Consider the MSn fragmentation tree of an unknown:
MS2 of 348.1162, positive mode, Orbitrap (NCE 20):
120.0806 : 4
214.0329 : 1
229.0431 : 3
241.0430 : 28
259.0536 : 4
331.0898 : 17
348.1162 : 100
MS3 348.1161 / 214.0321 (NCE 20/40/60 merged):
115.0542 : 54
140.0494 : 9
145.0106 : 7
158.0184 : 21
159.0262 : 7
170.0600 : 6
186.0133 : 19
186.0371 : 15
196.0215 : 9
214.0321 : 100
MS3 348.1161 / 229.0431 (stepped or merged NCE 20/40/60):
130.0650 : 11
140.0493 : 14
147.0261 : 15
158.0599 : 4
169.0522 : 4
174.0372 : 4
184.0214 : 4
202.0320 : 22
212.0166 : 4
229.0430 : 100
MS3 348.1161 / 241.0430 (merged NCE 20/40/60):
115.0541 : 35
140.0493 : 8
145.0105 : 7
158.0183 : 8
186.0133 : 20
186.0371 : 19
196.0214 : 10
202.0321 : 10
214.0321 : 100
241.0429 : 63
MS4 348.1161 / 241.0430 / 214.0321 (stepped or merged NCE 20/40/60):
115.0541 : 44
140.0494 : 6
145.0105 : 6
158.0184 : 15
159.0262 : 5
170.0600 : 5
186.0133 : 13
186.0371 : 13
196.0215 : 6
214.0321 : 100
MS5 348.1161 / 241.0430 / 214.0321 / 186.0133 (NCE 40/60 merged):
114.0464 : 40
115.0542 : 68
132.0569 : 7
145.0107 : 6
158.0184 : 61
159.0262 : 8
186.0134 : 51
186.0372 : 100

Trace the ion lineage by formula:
C20H18N3OS+, minus C8H9N gives C12H9N2OS+
C20H18N3OS+, minus C7H9N gives C13H9N2OS+, minus CHN gives C12H8NOS+, minus CH2N gives C11H6OS+
1. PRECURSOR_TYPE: [M+H]+
2. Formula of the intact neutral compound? C20H17N3OS
3. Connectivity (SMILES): Cc1cccc(NCc2nc3scc(-c4ccccc4)c3c(=O)[nH]2)c1
